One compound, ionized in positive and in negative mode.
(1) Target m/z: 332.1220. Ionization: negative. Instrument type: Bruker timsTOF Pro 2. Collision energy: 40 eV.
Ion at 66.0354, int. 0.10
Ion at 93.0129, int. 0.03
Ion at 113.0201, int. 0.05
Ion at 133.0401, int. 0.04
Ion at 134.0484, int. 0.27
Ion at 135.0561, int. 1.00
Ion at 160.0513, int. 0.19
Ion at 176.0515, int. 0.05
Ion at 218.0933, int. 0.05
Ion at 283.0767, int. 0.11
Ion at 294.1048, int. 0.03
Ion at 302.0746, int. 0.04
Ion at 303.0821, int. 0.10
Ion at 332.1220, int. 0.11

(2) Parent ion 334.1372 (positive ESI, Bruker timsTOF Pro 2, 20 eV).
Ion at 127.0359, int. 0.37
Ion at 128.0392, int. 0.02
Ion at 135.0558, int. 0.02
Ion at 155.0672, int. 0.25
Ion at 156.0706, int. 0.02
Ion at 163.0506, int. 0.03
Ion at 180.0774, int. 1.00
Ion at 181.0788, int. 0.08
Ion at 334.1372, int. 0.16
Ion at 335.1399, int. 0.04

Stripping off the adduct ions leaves 333.1293 from 332.1220 as [M-H]-; 333.1299 from 334.1372 as [M+H]+.
- Provide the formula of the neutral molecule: C17H17F2N3O2
- Which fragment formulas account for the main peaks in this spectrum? from the [M-H]- precursor, 303.0821 C15H11F2N3O2-, 283.0767 C15H10FN3O2-, 160.0513 C8H6N3O-, 135.0561 C7H7N2O-, 134.0484 C7H6N2O-
- Annotated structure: CCC(NC(=O)c1cc(=O)[nH]c(C2CC2)n1)c1cc(F)ccc1F
